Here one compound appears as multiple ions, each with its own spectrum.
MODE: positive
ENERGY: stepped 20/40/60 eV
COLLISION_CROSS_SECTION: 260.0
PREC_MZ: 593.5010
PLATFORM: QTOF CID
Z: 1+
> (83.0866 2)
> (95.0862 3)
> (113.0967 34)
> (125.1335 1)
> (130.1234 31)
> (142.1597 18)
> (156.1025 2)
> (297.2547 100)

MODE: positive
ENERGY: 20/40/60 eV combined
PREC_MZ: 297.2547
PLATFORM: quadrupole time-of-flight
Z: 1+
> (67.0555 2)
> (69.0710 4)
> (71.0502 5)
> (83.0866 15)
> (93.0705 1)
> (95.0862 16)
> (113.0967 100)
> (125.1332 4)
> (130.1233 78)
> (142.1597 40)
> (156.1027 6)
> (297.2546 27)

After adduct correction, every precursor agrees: 296.2469 from 593.5010 as [2M+H]+, 296.2474 from 297.2547 as [M+H]+.
Formula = C17H32N2O2
Fragments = from the [M+H]+ precursor, 142.1597 C9H20N+, 130.1233 C7H16NO+, 113.0967 C7H13O+, 95.0862 C7H11+, 83.0866 C6H11+
Smiles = CC1CC(C)CC(CNC(=O)NCC2CCOCC2C)C1
